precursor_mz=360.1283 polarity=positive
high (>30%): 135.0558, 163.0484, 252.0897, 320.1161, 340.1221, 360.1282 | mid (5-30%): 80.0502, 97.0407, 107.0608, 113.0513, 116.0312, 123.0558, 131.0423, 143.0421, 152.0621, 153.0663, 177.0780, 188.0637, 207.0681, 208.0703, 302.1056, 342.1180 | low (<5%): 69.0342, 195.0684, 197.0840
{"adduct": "[M+H]+", "formula": "C14H16F3N5O3", "smiles": "Cc1cn(CC(=O)NC2COCC2Oc2cn[nH]c2)nc1C(F)(F)F", "instrument": "Bruker timsTOF Pro 2", "collision_energy": "stepped 20/40/60 eV", "ccs": "173.3"}
